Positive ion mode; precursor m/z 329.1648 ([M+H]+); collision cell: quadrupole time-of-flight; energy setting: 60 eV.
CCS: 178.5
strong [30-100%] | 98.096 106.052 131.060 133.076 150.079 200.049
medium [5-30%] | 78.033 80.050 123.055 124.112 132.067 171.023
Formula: C14H24N4O3S
Groups: alcohol, tertiary amine, aniline nitrogen, sulfonamide, pyridine, piperidine
Smiles: C1CCCN(CC(O)CNc2ccc(S(=O)(=O)NC)cn2)C1
